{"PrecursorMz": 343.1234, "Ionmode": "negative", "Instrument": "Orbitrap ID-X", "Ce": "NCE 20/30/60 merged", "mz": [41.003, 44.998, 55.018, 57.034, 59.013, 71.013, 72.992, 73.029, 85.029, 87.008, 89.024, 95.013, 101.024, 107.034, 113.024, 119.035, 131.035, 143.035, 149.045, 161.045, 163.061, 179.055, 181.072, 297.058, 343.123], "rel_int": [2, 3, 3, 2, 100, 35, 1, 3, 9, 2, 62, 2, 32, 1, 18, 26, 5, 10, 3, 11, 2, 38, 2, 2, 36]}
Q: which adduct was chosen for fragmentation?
[M-H]-
What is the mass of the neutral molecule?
344.1319
Precursor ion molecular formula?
C12H23O11-
Determine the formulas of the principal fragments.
179.055 C6H11O6-; 101.024 C4H5O3-; 89.024 C3H5O3-; 71.013 C3H3O2-; 59.013 C2H3O2-
What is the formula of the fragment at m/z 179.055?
C6H11O6-
Proposed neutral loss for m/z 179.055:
C6H12O5
Signature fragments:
113.024 = hexuronic-acid or hexose ring fragment; 59.013 = acetate or sugar cross-ring ion
Formula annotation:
C12H24O11
How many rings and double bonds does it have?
1
Into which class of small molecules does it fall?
Lipids and lipid-like molecules > Fatty Acyls > Fatty acyl glycosides
State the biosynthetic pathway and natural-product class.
Carbohydrates; Saccharides; Disaccharides
Which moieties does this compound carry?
alcohol, glycoside
Report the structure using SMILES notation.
OCC(O)C(O)C(OC1OC(CO)C(O)C(O)C1O)C(O)CO
